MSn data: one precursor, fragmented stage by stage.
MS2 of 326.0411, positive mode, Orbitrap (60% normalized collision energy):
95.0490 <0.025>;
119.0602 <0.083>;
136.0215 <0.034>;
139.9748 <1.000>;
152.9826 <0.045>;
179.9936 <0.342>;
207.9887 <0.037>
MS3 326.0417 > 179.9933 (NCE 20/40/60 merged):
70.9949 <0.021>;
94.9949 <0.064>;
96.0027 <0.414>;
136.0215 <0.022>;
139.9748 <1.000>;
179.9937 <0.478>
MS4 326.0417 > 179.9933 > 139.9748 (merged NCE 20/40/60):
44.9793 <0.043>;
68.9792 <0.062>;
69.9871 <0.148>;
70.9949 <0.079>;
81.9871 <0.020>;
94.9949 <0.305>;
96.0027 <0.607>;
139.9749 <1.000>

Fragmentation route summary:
C16H12N3OS2+ -(C8H6N2O)-> C8H6NS2+ -(C2H2N)-> C6H4S2+
adduct: [M+H]+
formula: C16H11N3OS2
smiles: c1ccc(-c2noc(Cc3nc(-c4cccs4)cs3)n2)cc1
